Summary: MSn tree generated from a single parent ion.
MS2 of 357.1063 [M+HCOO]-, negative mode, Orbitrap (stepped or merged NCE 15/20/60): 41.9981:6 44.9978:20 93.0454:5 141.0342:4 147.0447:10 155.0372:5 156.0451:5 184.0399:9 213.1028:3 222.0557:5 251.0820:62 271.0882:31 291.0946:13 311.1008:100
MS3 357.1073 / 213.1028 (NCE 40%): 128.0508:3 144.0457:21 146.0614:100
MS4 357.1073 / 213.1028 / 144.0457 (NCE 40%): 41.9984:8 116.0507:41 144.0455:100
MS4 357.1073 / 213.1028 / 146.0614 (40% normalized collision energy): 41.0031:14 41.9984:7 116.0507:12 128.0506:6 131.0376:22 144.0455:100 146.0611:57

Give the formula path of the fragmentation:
C16H16F3N2O4-, minus C3H3F3O3 gives C13H13N2O-, minus C4H7N gives C9H6NO-
C16H16F3N2O4-, minus C3H3F3O3 gives C13H13N2O-, minus C4H5N gives C9H8NO-
{"formula": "C15H15F3N2O2", "smiles": "N#CCCCNC(=O)C1Cc2ccccc2OC1C(F)(F)F"}
